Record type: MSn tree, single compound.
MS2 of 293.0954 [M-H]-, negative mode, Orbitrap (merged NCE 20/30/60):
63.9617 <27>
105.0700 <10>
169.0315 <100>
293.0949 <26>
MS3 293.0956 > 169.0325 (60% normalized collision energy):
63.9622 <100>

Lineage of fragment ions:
C14H17N2O3S- -(C6H8N2O)-> C8H9O2S-
- What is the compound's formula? C14H18N2O3S
- SMILES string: Cc1ccc(S(=O)(=O)Nc2cc(C(C)C)on2)c(C)c1
